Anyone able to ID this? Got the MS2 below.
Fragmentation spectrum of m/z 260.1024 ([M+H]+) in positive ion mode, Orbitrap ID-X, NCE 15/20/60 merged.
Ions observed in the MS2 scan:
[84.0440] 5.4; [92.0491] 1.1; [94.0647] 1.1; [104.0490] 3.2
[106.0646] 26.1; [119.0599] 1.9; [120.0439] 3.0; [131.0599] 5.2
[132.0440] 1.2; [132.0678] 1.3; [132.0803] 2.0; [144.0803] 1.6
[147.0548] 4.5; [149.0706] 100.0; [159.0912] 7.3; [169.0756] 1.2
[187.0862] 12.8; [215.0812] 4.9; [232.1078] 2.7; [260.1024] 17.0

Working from [M+H]+: M = 260.1024 - 1.0073 = 259.0951 Da.
With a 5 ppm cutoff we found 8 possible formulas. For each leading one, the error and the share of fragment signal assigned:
C8H14ClN7O +1.1 ppm, 84%
C11H15F2N3S -1.4 ppm, 27%
C7H14N7O2P +1.8 ppm, 96%
C13H13N3O3 -2.2 ppm, 100%
The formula C13H13N3O3 best accounts for the observed fragments, at -2.2 ppm and RDBE 9.
Fragment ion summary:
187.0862 C11H11N2O+, loss of C2H3NO2
159.0912 C10H11N2+, loss of C3H3NO3
149.0706 C8H9N2O+, loss of C5H5NO2
106.0646 C7H8N+, loss of C6H6N2O3
84.0440 C4H6NO+, loss of C9H8N2O2
Pretty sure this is Lenalidomide, C13H13N3O3, SMILES Nc1cccc2c1CN(C1CCC(=O)NC1=O)C2=O.
